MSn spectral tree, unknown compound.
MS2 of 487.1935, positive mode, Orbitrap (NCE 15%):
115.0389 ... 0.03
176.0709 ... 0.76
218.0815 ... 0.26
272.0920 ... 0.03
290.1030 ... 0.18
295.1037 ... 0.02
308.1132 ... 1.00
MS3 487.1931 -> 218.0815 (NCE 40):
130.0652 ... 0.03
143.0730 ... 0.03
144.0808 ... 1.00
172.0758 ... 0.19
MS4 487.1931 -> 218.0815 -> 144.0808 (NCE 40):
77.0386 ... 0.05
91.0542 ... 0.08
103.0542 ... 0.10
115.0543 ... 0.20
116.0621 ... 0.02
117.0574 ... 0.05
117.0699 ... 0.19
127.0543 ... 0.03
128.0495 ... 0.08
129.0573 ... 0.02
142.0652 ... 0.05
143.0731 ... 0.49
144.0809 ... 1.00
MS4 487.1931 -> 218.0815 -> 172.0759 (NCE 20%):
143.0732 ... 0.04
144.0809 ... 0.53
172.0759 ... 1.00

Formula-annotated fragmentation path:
C21H31N2O11+ -(C9H19NO8)-> C12H12NO3+ -(C2H2O3)-> C10H10N+
C21H31N2O11+ -(C9H19NO8)-> C12H12NO3+ -(CH2O2)-> C11H10NO+
Precursor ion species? [M+NH4]+. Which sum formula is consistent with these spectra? C21H27NO11. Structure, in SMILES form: O=C(O)Cc1cn(C2OCC(O)C(O)C2OC2OC(CO)C(O)C(O)C2O)c2ccccc12.
